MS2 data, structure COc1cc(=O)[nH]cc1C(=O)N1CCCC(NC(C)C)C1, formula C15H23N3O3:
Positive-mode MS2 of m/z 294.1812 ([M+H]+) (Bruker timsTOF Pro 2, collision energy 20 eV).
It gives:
	84.0820 : 20
	143.1552 : 12
	152.0349 : 58
	235.1084 : 48
	294.1821 : 100
Collision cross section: 169.6
